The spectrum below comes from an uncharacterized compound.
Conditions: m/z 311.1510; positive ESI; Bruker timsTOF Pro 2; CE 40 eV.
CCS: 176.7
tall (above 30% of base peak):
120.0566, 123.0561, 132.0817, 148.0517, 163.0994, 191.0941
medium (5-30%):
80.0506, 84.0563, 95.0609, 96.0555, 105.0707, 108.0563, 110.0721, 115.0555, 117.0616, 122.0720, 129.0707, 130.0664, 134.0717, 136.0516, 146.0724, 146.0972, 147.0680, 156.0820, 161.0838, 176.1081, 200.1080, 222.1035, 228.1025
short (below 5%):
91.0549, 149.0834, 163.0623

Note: [M+H]+ assumed; M = 311.1510 - 1.0073 = 310.1437 Da.
31 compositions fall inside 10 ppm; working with C17H18N4O2 (+2.4 ppm; RDBE 11).
Main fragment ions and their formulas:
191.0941 C9H11N4O+, loss of C8H8O
163.0994 C8H11N4+, loss of C9H8O2
148.0517 C7H6N3O+, loss of C10H13NO
132.0817 C9H10N+, loss of C8H9N3O2
120.0566 C6H6N3+, loss of C11H13NO2
Fragments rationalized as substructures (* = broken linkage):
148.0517 *Cc1cc(=O)n2nccc2[nH]1
The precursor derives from 5-[(2-phenylmorpholin-4-yl)methyl]-4H,7H-pyrazolo[1,5-a]pyrimidin-7-one (C17H18N4O2), SMILES O=c1cc(CN2CCOC(c3ccccc3)C2)[nH]c2ccnn12.
